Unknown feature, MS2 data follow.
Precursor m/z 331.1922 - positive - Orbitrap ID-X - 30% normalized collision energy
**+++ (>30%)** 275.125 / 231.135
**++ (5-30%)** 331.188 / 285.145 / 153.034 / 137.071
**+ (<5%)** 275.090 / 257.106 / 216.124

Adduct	[M+H]+
Precursor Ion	C21H23N4+
Formula	C21H22N4
Rdbe	13
Smiles	Cc1nc2ccccc2nc1N1CC2CN(c3ccccc3)CC2C1
